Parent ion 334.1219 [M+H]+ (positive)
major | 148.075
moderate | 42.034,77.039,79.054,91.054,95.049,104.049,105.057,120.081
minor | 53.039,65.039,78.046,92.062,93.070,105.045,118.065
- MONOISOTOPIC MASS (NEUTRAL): 333.1147
- Write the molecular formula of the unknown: C16H19N3O3S
- How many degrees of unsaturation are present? 9
- Notes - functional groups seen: ester, amide, aniline nitrogen, benzene ring, thiazole
- Suggested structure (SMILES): CCOC(=O)c1sc(NC(=O)c2ccc(N(C)C)cc2)nc1C
- Instrument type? Orbitrap ID-X, MSn scans merged into one pseudo-MS2
- CE: NCE 15/20/40/60 merged
